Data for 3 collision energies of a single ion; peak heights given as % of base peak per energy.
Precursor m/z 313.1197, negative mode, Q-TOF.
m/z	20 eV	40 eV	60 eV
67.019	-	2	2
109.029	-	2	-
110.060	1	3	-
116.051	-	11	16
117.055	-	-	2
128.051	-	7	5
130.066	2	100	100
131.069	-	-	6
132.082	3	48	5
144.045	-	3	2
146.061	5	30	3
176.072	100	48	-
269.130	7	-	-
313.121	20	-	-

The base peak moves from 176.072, C10H10NO2-, at the lowest energy to 130.066, C9H8N-, at the highest.
- Precursor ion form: [M-H]-
- Which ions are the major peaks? 176.072 C10H10NO2-; 146.061 C9H8NO-; 132.082 C9H10N-; 130.066 C9H8N-; 116.051 C8H6N-
- State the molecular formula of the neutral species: C17H18N2O4
- Molecular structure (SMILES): Cc1noc(C)c1CC(=O)N1CC(CC(=O)O)c2ccccc21
